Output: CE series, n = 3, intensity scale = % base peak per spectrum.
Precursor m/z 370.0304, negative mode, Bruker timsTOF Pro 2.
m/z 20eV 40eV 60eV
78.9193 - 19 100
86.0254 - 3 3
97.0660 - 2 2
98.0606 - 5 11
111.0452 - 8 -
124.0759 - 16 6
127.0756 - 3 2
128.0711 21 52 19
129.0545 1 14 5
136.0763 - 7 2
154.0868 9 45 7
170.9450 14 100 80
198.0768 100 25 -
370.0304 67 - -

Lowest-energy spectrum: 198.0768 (C9H12NO4-) on top. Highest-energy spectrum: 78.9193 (Br-) on top.
ADDUCT	[M-H]-
FRAGMENTS	198.0768 C9H12NO4-, 170.9450 C6H4BrO-, 154.0868 C8H12NO2-, 128.0711 C6H10NO2-, 124.0759 C7H10NO-, 98.0606 C5H8NO-, 78.9193 Br-
FORMULA	C15H18BrNO5
SMILES	Brc1ccc(OC(CNC(=O)C2CCOCC2)C(=O)O)cc1
